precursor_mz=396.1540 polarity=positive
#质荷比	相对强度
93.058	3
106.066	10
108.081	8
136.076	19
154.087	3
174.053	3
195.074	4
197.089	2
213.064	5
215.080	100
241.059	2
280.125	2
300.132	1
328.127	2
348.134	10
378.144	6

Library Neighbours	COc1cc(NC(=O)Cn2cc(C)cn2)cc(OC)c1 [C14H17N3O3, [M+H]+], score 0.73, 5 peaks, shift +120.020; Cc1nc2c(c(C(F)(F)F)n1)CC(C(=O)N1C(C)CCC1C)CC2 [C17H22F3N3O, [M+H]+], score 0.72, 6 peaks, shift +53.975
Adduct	[M+H]+
Formula	C19H20F3N3O3
Fragments	378.144 C19H19F3N3O2+; 348.134 C18H17F3N3O+; 215.080 C10H10F3N2+; 108.081 C7H10N+; 106.066 C7H8N+
Smiles	COc1ccc(NC(=O)C2CCc3nc(C)nc(C(F)(F)F)c3C2)cc1CO
Instrument	Bruker timsTOF Pro 2
Collision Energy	40 eV
Ccs	194.9
